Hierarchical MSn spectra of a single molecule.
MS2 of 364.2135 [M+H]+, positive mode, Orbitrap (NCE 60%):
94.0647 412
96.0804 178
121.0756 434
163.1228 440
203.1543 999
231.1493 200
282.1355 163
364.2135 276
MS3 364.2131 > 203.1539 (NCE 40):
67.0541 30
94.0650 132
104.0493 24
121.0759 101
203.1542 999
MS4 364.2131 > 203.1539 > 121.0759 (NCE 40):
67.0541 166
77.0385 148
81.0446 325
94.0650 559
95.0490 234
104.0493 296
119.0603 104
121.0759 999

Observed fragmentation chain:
C21H26N5O+ -(C8H7N3O)-> C13H19N2+ -(C6H10)-> C7H9N2+
Molecular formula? C21H25N5O
Elucidated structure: O=C(Nc1ccc2[nH]ncc2c1)C1CCn2c(cnc2C2CCCCC2)C1
